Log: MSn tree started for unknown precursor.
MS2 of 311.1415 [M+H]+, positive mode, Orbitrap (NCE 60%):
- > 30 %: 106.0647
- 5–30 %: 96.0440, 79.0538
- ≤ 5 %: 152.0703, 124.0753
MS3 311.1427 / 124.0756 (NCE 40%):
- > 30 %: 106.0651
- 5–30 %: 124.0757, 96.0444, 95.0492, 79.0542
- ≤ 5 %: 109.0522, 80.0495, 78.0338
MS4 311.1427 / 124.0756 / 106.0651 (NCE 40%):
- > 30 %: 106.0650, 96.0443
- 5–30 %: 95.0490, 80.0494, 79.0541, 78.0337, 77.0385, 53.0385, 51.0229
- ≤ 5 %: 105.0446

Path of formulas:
C15H23N2O3S+, minus C8H13NO2S gives C7H10NO+, minus H2O gives C7H8N+
{"formula": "C15H22N2O3S", "smiles": "CCc1cccnc1C(=O)N1CCCC(S(C)(=O)=O)CC1"}
